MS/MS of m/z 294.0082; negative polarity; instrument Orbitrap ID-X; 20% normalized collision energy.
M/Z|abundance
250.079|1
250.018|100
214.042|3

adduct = [M-H]-
formula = C14H11Cl2NO2
class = Benzenoids > Benzene and substituted derivatives > Halobenzenes
smiles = O=C(O)Cc1ccccc1Nc1c(Cl)cccc1Cl
name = diclofenac
